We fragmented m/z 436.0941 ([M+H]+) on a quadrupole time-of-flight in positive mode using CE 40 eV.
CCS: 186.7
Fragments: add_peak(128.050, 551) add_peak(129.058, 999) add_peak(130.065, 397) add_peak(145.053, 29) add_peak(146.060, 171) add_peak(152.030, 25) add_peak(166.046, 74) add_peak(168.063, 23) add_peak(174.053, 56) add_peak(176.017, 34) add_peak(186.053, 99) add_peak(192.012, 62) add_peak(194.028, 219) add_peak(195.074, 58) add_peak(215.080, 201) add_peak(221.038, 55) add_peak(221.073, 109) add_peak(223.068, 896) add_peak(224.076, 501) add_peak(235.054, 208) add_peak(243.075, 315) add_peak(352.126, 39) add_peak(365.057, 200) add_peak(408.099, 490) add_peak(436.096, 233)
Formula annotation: C20H16F3N3O3S. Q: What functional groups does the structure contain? lactam, sulfonamide, benzene ring, pyridine, piperazine, trifluoromethyl. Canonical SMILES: O=C1NCCN(S(=O)(=O)c2cccc3ncccc23)C1c1ccc(C(F)(F)F)cc1.
